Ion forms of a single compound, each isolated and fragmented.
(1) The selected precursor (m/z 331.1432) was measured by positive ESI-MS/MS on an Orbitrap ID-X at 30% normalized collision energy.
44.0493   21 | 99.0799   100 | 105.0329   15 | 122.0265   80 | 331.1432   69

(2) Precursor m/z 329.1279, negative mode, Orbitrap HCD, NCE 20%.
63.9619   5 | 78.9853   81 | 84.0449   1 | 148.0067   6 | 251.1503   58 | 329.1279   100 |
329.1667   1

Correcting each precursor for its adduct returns 330.1359 from 331.1432 as [M+H]+; 330.1352 from 329.1279 as [M-H]-.
Give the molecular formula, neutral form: C13H22N4O4S
Top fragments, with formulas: from the [M+H]+ precursor, 122.0265 C3H8NO2S+, 99.0799 C6H11O+, 44.0493 C2H6N+
What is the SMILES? CN(CC(=O)Nc1cnn(CC2CCOCC2)c1)S(C)(=O)=O
